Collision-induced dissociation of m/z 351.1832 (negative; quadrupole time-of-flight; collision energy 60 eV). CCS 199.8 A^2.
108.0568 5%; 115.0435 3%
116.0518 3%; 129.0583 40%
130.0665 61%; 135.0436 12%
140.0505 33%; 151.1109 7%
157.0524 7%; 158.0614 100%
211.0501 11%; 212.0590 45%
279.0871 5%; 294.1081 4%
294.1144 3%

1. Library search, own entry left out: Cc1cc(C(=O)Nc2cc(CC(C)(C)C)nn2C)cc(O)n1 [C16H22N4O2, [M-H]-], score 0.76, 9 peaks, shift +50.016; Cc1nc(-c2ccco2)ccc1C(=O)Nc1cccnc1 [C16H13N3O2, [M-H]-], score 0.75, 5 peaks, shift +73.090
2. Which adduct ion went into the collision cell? [M-H]-
3. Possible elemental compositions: C20H24N4O2 (+1.6 ppm), C17H25FN4O3 (-1.7 ppm), C10H25FN10OS (-3.6 ppm), C13H29N4O5P (+8.3 ppm); 42 CHNOPSFCl formulas within 10 ppm
4. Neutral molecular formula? C20H24N4O2
5. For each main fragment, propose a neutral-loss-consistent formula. 279.0871 C15H11N4O2-; 158.0614 C10H8NO-; 140.0505 C10H6N-; 130.0665 C9H8N-; 129.0583 C9H7N-; 108.0568 C5H6N3-
6. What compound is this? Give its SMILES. c1(C(=O)Nc2cc(CC(C)(C)C)nn2C)ccc(-c2ccco2)nc1C
